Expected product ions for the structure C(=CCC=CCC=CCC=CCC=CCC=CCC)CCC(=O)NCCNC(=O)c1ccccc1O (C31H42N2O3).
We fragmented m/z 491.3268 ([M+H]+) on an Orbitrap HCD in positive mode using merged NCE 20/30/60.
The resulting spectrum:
44.0496, 0.193 = C2H6N+; 67.0543, 0.180 = C5H7+; 79.0543, 0.178 = C6H7+; 91.0543, 0.241 = C7H7+; 121.0286, 0.550 = C7H5O2+; 164.0707, 1.000 = C9H10NO2+; 174.1279, 0.466 = C12H16N+; 181.0973, 0.394 = C9H13N2O2+; 199.1445, 0.389; 293.1862, 0.328; 354.2791, 0.231 = C24H36NO+
